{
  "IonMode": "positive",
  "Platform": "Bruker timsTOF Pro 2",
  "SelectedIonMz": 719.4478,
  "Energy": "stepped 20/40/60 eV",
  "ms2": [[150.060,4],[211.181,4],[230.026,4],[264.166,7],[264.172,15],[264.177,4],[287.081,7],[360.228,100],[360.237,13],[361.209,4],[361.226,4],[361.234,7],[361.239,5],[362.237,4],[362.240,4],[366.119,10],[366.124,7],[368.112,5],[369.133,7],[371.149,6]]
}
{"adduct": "[2M+H]+", "formula": "C20H29N3O3", "groups": "amide; methoxy; pyridine; pyrrolidine", "smiles": "COc1cncc(C(=O)N2CC(NC(=O)C3CC(C)C3)C(C)(C)C2)c1C"}
